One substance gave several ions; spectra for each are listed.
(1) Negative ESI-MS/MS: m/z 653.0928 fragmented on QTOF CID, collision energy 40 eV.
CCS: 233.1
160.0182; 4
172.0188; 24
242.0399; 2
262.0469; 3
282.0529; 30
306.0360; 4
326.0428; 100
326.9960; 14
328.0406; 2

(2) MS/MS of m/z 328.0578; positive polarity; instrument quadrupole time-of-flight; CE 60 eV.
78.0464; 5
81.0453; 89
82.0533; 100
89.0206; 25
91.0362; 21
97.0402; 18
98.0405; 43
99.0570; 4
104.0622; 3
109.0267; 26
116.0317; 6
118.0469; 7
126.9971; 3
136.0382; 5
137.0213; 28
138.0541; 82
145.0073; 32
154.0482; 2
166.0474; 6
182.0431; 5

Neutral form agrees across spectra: 327.0500 from 653.0928 as [2M-H]-; 327.0505 from 328.0578 as [M+H]+.
Question: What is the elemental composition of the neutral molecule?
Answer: C10H12F3N3O4S
Question: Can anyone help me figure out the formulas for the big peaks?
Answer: from the [2M-H]- precursor, 326.0428 C10H11F3N3O4S-, 282.0529 C9H11F3N3O2S-, 172.0188 C5H6N3O2S-, 160.0182 C4H6N3O2S-
Question: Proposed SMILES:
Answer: Cc1[nH]ncc1S(=O)(=O)N1CC(C(=O)O)C(C(F)(F)F)C1
